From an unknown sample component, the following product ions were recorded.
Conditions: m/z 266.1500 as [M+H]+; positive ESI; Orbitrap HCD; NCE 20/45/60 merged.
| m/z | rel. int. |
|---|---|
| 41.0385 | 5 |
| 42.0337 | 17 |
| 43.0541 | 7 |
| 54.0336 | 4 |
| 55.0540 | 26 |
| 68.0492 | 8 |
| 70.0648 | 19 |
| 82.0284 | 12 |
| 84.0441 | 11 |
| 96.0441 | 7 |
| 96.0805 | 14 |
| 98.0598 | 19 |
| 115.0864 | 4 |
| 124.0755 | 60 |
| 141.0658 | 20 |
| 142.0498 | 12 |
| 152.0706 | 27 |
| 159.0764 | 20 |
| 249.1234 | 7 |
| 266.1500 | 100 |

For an [M+H]+ ion, the uncharged species has mass 266.1500 - 1.0073 = 265.1427 Da.
Candidate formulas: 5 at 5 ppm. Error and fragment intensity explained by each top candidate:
C13H19N3O3 +0.3 ppm, 100%
C11H21F2N3S +1.1 ppm, 46%
C8H20ClN7O +3.5 ppm, 45%
C10H20FN3O4 -4.0 ppm, 51%
C7H20N7O2P +4.2 ppm, 87%
Record: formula C13H19N3O3; mass accuracy +0.3 ppm; RDBE 6; chosen by fragment support.
What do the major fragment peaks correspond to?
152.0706 C8H10NO2+, loss of C5H10N2O
141.0658 C6H9N2O2+, loss of C7H11NO
124.0755 C7H10NO+, loss of C6H10N2O2
98.0598 C5H8NO+, loss of C8H12N2O2
70.0648 C4H8N+, loss of C9H12N2O3; pyrrolinium (proline/pyrrolidine immonium)
55.0540 C4H7+, loss of C9H13N3O3
42.0337 C2H4N+, loss of C11H16N2O3
Substructure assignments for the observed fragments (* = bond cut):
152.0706 *C(=O)c1oc(C(C)C)nc1C
141.0658 *C(=O)N1CCC(C(N)=O)C1
124.0755 *c1oc(C(C)C)nc1C
70.0648 *C1CCN(*)C1
What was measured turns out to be Cc1nc(C(C)C)oc1C(=O)N1CCC(C(N)=O)C1, i.e. C13H19N3O3.
